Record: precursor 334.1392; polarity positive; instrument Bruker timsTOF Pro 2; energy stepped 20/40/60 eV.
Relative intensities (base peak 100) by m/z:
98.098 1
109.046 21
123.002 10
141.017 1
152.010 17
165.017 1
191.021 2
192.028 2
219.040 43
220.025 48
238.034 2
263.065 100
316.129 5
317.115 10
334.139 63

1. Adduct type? [M+H]+
2. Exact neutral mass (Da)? 333.1311
3. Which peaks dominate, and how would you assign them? 317.115 C17H18FN2OS+; 316.129 C17H19FN3S+; 263.065 C13H12FN2OS+; 220.025 C11H7FNOS+; 219.040 C11H8FN2S+; 109.046 C7H6F+
4. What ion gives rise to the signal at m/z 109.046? C7H6F+
5. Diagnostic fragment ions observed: 109.046 = fluorobenzyl
6. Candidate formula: C17H20FN3OS
7. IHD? 9
8. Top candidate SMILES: CC1(C)CN(C(=O)c2csc(Cc3cccc(F)c3)n2)CCN1
